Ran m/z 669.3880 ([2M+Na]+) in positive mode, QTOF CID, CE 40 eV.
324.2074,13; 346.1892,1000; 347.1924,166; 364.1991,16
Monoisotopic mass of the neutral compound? 323.1998. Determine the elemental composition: C20H25N3O.
